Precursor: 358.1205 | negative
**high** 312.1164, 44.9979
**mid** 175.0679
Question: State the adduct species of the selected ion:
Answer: [M+HCOO]-
Question: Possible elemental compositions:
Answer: C17H16FN3O2 (-1.1 ppm), C12H17ClFN7 (+1.6 ppm), C12H19F4N3S (-4.1 ppm), C12H19N5O3S (+4.6 ppm); 21 CHNOPSFCl formulas within 5 ppm
Question: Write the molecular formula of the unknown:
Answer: C17H16FN3O2
Question: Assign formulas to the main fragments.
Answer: 312.1164 C17H15FN3O2-, 175.0679 C10H8FN2-
Question: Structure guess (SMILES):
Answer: Cn1nc(-c2ccc(F)cc2)cc1C(=O)NCCc1ccoc1
Question: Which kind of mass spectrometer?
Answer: Orbitrap ID-X
Question: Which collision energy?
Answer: NCE 20
